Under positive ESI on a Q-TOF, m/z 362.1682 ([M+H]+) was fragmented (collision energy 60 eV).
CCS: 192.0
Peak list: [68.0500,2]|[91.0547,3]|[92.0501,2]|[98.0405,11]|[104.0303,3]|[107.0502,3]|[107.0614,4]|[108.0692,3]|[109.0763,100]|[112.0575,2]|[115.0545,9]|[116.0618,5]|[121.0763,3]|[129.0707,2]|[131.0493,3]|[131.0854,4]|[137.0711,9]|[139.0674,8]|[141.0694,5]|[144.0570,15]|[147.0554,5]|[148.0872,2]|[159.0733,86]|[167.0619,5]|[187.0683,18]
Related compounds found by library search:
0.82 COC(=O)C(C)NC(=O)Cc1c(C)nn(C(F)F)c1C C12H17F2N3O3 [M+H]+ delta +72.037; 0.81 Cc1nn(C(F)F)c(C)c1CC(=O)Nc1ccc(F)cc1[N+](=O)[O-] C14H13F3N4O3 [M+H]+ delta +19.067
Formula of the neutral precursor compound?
C19H21F2N3O2
Fragmentation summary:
187.0683 C8H9F2N2O+; 167.0619 C8H8FN2O+; 159.0733 C7H9F2N2+; 147.0554 C8H7N2O+; 141.0694 C11H9+; 137.0711 C7H9N2O+; 115.0545 C9H7+; 109.0763 C6H9N2+
Functional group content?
amide; phenol; benzene ring; pyrazole
In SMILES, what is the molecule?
Cc1nn(C(F)F)c(C)c1CC(=O)N1CC=C(c2ccc(O)cc2)CC1
